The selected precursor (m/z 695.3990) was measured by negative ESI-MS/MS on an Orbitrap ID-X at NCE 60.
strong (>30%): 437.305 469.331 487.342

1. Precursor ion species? [M+HCOO]-
2. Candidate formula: C36H58O10
3. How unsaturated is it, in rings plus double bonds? 8
4. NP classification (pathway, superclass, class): Terpenoids > Triterpenoids > Ursane and Taraxastane triterpenoids
5. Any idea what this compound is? Pedunculoside
6. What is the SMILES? CC1CCC2(C(=O)OC3OC(CO)C(O)C(O)C3O)CCC3(C)C(=CCC4C5(C)CCC(O)C(C)(CO)C5CCC43C)C2C1(C)O
7. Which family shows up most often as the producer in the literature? Aquifoliaceae
